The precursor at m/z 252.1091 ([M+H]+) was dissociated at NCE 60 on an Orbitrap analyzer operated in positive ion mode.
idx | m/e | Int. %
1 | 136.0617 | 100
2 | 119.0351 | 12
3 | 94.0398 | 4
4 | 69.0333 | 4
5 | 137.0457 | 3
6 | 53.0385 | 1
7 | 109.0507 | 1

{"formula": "C10H13N5O3", "fragments": "136.0617 C5H6N5+, 119.0351 C5H3N4+, 69.0333 C4H5O+", "rdbe": "7", "class": "Purine nucleosides / Purine 3-deoxyribonucleosides", "name": "Cordycepin", "smiles": "n1cnc2c(ncn2C2OC(CO)CC2O)c1N", "reported_from": "Cordyceps militaris, Ophiocordyceps sinensis and others"}
